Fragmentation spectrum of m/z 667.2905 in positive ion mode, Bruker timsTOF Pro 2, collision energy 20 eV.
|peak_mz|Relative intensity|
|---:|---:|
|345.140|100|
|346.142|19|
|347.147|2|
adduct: [2M+Na]+
neutral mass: 322.1504
formula: C14H21F3N2O3
